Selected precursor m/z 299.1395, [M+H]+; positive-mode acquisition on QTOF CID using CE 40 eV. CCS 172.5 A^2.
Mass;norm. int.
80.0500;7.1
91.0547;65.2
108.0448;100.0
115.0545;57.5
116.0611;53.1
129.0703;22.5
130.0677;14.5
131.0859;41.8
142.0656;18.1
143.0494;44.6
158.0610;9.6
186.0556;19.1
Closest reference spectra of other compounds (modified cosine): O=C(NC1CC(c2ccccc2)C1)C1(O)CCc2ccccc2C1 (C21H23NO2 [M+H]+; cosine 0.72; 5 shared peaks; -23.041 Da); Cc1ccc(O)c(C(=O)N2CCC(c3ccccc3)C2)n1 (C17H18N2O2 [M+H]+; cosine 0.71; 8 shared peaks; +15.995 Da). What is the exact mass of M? 298.1317. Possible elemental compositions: C17H18N2O3 (+1.6 ppm), C17H21ClF2 (+7.5 ppm), C12H24F2N2S2 (-9.0 ppm), C10H23N2O6P (+9.6 ppm); 34 CHNOPSFCl formulas within 10 ppm. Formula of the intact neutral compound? C17H18N2O3. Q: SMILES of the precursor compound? COC(=O)c1cccc2c1CCN(C(=O)c1c[nH]cc1C)C2.
